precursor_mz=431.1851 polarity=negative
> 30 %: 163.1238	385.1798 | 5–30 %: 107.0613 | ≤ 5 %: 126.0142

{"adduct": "[M+HCOO]-", "neutral_mass": "386.1873", "formula": "C21H27ClN4O", "fragments": "385.1798 C21H26ClN4O-, 163.1238 C10H15N2-, 107.0613 C6H7N2-", "neutral_losses": "CH2O2 (formic acid from the adduct) to 385.1798", "smiles": "CC(C)Cn1ncc(C(=O)NC2CCN(c3ccc(Cl)cc3)C2)c1C1CC1", "instrument": "Bruker timsTOF Pro 2", "collision_energy": "40 eV", "ccs": "209.0"}
